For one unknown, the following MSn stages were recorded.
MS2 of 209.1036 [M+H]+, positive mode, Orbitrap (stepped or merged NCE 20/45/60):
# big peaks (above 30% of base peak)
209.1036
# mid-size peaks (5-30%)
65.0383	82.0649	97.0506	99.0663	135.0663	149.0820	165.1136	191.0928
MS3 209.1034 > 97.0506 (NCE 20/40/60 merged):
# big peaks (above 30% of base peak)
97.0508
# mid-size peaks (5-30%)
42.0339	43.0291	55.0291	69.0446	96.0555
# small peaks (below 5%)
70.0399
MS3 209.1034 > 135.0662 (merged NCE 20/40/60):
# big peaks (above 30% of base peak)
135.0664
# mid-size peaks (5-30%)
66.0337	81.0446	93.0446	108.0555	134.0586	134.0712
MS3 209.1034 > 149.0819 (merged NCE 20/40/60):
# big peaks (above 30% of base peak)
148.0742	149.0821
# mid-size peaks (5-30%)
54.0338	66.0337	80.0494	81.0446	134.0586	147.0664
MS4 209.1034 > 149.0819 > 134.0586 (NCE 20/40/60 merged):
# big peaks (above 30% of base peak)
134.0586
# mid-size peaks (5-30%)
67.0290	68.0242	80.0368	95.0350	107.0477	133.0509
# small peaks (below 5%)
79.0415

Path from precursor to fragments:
C9H13N4O2+ -(C6H8O2)-> C3H5N4+
C9H13N4O2+ -(C3H6O2)-> C6H7N4+
C9H13N4O2+ -(C2H4O2)-> C7H9N4+ -(CH3)-> C6H6N4+
- Formula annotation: C9H12N4O2
- Identify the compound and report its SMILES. CC1=C(C(=O)O)C(C)n2ncnc2N1C
- Compound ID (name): 4,5,7-trimethyl-4H,7H-[1,2,4]triazolo[1,5-a]pyrimidine-6-carboxylic acid
